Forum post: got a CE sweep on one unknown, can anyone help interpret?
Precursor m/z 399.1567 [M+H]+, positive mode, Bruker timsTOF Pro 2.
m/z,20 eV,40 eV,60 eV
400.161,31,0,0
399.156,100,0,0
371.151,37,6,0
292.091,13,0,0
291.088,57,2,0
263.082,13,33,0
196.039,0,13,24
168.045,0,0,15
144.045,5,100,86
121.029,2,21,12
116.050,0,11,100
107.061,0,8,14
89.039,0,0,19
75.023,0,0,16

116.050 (C8H6N+) becomes the base peak at high energy, while 399.156 (C22H19N6O2+) holds that role at low energy.
1. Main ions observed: 291.088 C16H11N4O2+, 116.050 C8H6N+, 107.061 C6H7N2+, 89.039 C7H5+, 75.023 C6H3+
2. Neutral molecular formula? C22H18N6O2
3. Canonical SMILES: O=C(NCc1ccncc1)c1ccc(NC(=O)c2cccc(-n3ccnn3)c2)cc1
